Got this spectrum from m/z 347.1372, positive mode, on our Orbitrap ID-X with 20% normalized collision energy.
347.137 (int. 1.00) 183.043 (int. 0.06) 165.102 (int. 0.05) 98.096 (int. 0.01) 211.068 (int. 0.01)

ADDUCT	[M+H]+
FORMULA	C16H19ClN6O
PRECURSOR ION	C16H20ClN6O+
FRAGMENTS	183.043 C7H8ClN4+, 165.102 C9H13N2O+
SMILES	n1c(Cl)nc(N(C)C2CN(C(=O)CC#N)CCC2C)c2cc[nH]c12
